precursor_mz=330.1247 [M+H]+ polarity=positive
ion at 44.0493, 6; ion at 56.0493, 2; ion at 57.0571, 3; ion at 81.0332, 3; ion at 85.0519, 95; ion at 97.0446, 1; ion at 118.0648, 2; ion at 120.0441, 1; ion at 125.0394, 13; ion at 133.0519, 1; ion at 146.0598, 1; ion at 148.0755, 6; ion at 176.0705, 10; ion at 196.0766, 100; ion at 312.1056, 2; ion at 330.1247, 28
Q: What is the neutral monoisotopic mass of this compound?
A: 329.1176
Q: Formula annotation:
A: C17H16FN3O3
Q: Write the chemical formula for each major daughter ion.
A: 196.0766 C10H11FNO2+; 125.0394 C7H6FO+; 85.0519 C4H7NO+
Q: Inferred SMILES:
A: c1ccc(F)c(OCC(=O)NCCn2cc(-c3ccoc3)cn2)c1
Q: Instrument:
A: Orbitrap ID-X
Q: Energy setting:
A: NCE 20/30/60 merged
